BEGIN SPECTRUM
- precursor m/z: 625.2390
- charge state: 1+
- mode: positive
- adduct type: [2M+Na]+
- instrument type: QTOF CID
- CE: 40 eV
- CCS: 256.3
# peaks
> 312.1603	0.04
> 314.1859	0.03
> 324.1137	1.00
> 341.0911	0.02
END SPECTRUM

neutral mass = 301.1249
formula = C16H19N3OS
fragments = 324.1137 C16H19N3NaOS+
